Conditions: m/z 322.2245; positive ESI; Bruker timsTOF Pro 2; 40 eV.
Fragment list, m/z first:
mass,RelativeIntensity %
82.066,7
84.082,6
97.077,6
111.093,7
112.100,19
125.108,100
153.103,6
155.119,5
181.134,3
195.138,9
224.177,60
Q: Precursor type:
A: [M+H]+
Q: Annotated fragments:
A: 224.177 C12H22N3O+, 125.108 C7H13N2+, 112.100 C6H12N2+, 111.093 C6H11N2+, 82.066 C5H8N+
Q: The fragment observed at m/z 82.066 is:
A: C5H8N+
Q: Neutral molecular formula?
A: C16H27N5O2
Q: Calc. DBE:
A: 6
Q: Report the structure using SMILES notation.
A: CCc1nnc(C(C)N2CCN(CC(=O)N3CCCC3)CC2)o1
